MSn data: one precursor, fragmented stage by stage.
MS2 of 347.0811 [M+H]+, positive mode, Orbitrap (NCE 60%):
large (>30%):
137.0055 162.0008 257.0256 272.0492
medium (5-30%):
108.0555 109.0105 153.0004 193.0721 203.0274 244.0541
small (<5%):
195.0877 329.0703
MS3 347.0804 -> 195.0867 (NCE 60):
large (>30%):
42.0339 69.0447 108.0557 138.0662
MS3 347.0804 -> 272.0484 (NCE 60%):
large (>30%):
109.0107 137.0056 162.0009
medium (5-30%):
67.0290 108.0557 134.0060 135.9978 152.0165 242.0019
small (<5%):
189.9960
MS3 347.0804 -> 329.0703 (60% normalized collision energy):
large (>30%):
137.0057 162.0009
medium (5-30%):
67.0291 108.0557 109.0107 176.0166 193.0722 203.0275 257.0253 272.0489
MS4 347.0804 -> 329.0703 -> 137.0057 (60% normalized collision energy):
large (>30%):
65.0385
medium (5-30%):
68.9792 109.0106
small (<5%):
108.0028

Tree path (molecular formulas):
C15H15N4O4S+ -(C7H4O2S)-> C8H11N4O2+
C15H15N4O4S+ -(C2H5NO2)-> C13H10N3O2S+
C15H15N4O4S+ -(H2O)-> C15H13N4O3S+ -(C8H8N4O2)-> C7H5OS+
{"formula": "C15H14N4O4S", "smiles": "Cn1c(=O)c2nc(Sc3ccccc3C(=O)O)n(C)c2n(C)c1=O"}
